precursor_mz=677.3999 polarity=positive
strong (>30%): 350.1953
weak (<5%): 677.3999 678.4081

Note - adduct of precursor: [2M+Na]+
What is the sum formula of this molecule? C18H25N5O
Annotate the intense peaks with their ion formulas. 350.1953 C18H25N5NaO+
Instrument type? Bruker timsTOF Pro 2
Collision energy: 20 eV
Collision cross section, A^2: 274.0
